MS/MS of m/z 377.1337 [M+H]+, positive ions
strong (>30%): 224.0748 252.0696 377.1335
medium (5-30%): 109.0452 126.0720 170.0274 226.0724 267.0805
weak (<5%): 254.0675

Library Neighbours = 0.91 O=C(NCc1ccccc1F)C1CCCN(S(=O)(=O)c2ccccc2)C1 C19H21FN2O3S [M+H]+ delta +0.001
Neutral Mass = 376.1257
Candidate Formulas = C9H17ClF4N10 (+0.5 ppm), C19H21FN2O3S (+1.9 ppm), C13H21ClF4N4O2 (-6.6 ppm), C10H20F3N6O4P (+7.6 ppm), C12H22F2N2O9 (-7.7 ppm); 129 CHNOPSFCl formulas within 10 ppm
Formula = C19H21FN2O3S
Precursor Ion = C19H22FN2O3S+
Smiles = O=C(NCc1cccc(F)c1)C1CCCN(S(=O)(=O)c2ccccc2)C1
Instrument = Bruker timsTOF Pro 2
Collision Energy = 20 eV
Ccs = 185.2
